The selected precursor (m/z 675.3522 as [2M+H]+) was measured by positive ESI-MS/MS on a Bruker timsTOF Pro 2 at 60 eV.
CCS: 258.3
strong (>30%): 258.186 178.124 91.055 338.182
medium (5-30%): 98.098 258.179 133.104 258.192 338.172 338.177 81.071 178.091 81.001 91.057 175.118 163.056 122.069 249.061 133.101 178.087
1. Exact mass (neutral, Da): 337.1712
2. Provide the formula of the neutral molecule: C18H27NO3S
3. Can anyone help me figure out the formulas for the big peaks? 338.177 C18H28NO3S+, 258.186 C17H24NO+, 178.124 C11H16NO+, 178.091 C7H16NO2S+, 98.098 C6H12N+, 91.055 C7H7+, 81.071 C6H9+, 81.001 CH5O2S+
4. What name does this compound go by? N-(3-methanesulfonylcyclohexyl)-2-phenylpentanamide
5. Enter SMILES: CCCC(C(=O)NC1CCCC(S(C)(=O)=O)C1)c1ccccc1
